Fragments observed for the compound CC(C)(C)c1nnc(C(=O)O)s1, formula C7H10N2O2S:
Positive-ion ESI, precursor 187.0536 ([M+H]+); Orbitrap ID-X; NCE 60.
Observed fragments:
m/z: 57.070, rel: 1.00 / m/z: 84.985, rel: 0.25 / m/z: 62.990, rel: 0.23 / m/z: 59.990, rel: 0.20 / m/z: 41.038, rel: 0.11 / m/z: 57.974, rel: 0.11 / m/z: 62.018, rel: 0.10 / m/z: 46.995, rel: 0.08 / m/z: 87.001, rel: 0.08 / m/z: 61.010, rel: 0.06
